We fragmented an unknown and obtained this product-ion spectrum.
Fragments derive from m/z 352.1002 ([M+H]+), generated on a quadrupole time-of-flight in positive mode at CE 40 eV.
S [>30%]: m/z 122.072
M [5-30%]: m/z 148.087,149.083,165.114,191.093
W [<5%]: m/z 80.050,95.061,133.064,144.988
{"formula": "C15H18ClN5OS", "name": "N-[2-(5-chlorothiophen-2-yl)ethyl]-4-(pyrimidin-2-yl)piperazine-1-carboxamide", "smiles": "O=C(NCCc1ccc(Cl)s1)N1CCN(c2ncccn2)CC1"}
